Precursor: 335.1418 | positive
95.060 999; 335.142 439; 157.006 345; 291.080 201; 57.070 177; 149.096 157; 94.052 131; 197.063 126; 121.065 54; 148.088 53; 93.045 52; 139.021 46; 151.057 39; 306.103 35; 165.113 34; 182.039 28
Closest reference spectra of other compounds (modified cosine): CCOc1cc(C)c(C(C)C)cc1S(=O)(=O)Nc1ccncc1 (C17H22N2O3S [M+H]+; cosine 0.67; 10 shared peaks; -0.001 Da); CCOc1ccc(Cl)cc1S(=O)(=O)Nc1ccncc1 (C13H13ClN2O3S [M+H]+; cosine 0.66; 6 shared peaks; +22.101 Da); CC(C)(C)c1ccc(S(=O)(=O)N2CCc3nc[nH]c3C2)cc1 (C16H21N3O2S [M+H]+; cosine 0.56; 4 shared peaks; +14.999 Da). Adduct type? [M+H]+. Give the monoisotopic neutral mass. 334.1351. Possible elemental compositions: C14H20F2N2O5 (+1.5 ppm), C17H22N2O3S (-1.8 ppm), C12H22F4N2O2S (+2.1 ppm), C10H22N8OS2 (-3.8 ppm), C9H21ClF2N6O3 (+4.0 ppm); 34 CHNOPSFCl formulas within 5 ppm. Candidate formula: C17H22N2O3S. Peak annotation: 291.080 C14H15N2O3S+, 197.063 C10H13O2S+, 157.006 C5H5N2O2S+, 149.096 C10H13O+, 121.065 C8H9O+, 95.060 C5H7N2+, 94.052 C5H6N2+, 57.070 C4H9+. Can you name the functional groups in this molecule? sulfonamide, benzene ring, pyridine. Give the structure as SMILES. CCOc1ccc(C(C)(C)C)cc1S(=O)(=O)Nc1ccncc1. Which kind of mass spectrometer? Orbitrap ID-X. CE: 45% (normalized).
